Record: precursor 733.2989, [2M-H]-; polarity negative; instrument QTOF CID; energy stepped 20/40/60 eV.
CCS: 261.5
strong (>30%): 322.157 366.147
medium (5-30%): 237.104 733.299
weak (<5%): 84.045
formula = C20H21N3O4
fragments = 366.147 C20H20N3O4-, 322.157 C19H20N3O2-, 237.104 C15H13N2O-
rdbe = 12
smiles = Cc1ncc(C(=O)O)cc1C(=O)NCc1ccc(CN2CCCC2=O)cc1
